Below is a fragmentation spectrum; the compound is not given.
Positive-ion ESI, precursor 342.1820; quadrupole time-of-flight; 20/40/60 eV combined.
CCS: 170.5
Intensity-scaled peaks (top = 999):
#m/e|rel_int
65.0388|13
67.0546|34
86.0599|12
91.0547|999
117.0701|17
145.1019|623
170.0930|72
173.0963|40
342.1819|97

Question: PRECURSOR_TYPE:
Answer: [M+H]+
Question: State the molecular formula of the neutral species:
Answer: C19H23N3O3
Question: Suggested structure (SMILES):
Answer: Cc1nnc(C2CN(C(=O)C3(Cc4ccccc4)CCC3)CCO2)o1
